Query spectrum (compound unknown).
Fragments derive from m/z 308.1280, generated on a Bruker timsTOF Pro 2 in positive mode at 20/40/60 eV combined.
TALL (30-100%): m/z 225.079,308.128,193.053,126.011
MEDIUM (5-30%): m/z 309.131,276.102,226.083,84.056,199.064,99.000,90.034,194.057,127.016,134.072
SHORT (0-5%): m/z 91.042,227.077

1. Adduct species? [M+H]+
2. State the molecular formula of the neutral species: C14H18ClN5O
3. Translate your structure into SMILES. c1cc(CN2CC(OC)CC2c2nc(C)n[nH]2)c(Cl)cn1
4. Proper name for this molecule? 3-chloro-4-{[(2S,4R)-4-methoxy-2-(3-methyl-1H-1,2,4-triazol-5-yl)pyrrolidin-1-yl]methyl}pyridine
